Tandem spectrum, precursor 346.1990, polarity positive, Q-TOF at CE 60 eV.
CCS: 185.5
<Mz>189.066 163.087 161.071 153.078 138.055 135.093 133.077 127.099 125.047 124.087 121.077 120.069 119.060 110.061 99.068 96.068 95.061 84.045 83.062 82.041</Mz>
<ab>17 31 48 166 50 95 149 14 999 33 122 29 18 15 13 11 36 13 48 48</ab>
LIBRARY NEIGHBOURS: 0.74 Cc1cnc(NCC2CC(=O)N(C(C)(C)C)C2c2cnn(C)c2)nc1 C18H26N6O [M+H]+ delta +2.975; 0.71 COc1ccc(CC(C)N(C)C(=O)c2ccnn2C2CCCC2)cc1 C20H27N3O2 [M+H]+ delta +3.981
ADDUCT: [M+H]+
FORMULA: C16H23N7O2
SMILES: CCn1nc(C)nc1NC(=O)C1CCC(=O)N(C)C1c1nccn1C
